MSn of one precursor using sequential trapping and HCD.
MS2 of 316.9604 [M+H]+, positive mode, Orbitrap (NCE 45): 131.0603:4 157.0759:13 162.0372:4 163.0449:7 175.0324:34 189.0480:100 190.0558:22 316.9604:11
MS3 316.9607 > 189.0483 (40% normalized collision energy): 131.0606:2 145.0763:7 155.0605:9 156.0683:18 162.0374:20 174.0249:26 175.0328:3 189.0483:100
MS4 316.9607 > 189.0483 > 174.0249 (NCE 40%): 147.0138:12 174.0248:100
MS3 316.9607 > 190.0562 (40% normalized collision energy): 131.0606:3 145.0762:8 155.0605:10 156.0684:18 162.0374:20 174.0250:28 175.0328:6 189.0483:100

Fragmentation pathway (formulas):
C10H10IN2S+ -(HI)-> C10H9N2S+ -(CH3)-> C9H6N2S+
C10H10IN2S+ -(I)-> C10H10N2S+
FORMULA: C10H9IN2S
SMILES: Cc1sc(C)c(-c2ccncn2)c1I
